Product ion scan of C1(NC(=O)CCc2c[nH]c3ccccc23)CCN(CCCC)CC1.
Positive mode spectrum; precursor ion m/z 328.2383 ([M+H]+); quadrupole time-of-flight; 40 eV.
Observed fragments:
70.0650(3) C4H8N+, 84.0809(8) C5H10N+, 86.0965(6) C5H12N+, 98.0601(2) C5H8NO+, 98.0969(40) C6H12N+, 126.0917(14) C7H12NO+, 130.0656(95) C9H8N+, 138.1280(4) C9H16N+, 140.1438(100) C9H18N+, 157.1705(4) C9H21N2+, 255.1500(5) C16H19N2O+, 328.2378(6) C20H30N3O+
